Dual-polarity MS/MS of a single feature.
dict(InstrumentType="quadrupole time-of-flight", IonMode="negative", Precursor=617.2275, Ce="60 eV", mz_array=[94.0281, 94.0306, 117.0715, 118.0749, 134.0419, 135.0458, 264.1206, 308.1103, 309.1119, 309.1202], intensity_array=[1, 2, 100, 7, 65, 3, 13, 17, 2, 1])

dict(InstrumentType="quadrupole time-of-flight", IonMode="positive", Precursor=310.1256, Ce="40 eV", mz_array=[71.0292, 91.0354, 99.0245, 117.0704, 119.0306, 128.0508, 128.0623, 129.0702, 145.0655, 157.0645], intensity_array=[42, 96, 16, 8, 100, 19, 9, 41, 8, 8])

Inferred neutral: 309.1174 from 617.2275 as [2M-H]-, 309.1183 from 310.1256 as [M+H]+
1. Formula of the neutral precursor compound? C16H17F2NO3
2. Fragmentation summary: from the [M+H]+ precursor, 129.0702 C10H9+, 128.0508 C6H7FNO+, 119.0306 C5H5F2O+, 91.0354 C4H5F2+, 71.0292 C4H4F+
3. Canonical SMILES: O=C(O)C1CN(C(=O)C2(C(F)F)CC2)CC1c1ccccc1
